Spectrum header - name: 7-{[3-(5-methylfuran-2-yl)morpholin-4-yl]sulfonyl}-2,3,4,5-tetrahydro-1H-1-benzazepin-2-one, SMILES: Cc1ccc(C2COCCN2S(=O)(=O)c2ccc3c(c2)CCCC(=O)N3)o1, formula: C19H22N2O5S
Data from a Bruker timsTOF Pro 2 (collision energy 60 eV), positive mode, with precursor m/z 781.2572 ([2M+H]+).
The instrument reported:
224.0376 -- 100; 160.0762 -- 23; 91.0551 -- 6; 267.0801 -- 5; 133.0793 -- 4; 125.0606 -- 4; 123.0809 -- 3
